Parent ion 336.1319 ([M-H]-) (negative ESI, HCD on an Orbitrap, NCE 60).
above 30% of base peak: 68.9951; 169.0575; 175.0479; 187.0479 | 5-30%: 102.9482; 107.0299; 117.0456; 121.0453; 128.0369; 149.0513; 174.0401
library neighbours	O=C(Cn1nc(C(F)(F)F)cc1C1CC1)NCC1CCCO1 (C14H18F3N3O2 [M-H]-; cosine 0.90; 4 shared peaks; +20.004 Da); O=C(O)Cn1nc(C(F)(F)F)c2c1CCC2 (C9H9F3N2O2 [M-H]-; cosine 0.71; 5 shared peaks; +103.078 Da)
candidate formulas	C20H17F2N3 (+0.4 ppm), C17H18F3N3O (-3.0 ppm), C12H24N3O6P (-3.2 ppm), C17H24ClN3S (+3.6 ppm), C10H23F3N3O4P (+4.0 ppm); 24 CHNOPSFCl formulas within 5 ppm
formula	C17H18F3N3O
smiles	CC(NC(=O)Cn1nc(C(F)(F)F)cc1C1CC1)c1ccccc1
